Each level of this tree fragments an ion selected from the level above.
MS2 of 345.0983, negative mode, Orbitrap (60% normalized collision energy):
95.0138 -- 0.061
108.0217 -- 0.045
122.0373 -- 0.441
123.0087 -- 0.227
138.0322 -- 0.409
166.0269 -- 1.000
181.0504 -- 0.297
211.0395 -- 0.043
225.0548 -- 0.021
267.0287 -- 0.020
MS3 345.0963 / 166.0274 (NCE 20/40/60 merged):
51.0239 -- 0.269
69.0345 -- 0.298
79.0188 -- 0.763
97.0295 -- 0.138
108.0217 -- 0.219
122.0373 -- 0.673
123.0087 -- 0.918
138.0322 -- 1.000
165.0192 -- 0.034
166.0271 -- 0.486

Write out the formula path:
C18H17O7-, minus C10H11O3 gives C8H6O4-
ADDUCT: [M-H]-
FORMULA: C18H18O7
NAME: Monomethylsulochrin
SMILES: COC(=O)c1cc(O)cc(OC)c1C(=O)c1c(O)cc(C)cc1OC
